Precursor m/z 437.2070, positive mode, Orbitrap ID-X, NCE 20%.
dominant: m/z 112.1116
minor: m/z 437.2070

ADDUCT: [M+H]+
FORMULA: C25H28N2O5
GROUPS: amide; methoxy; tertiary amine; benzene ring; piperidine
SMILES: c12ccccc1c(=O)c(-c1ccc(OC)c(OC)c1)c(NC(=O)CN1CCC(C)CC1)o2
